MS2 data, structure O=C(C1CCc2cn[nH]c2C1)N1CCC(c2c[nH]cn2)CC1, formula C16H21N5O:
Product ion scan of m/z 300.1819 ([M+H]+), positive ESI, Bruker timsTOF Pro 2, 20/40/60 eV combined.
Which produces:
>30% at m/z 121.077 / 152.119 / 300.182.
5-30% at m/z 94.066 / 95.061 / 135.092 / 150.104.
<5% at m/z 81.045.
CCS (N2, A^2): 167.3
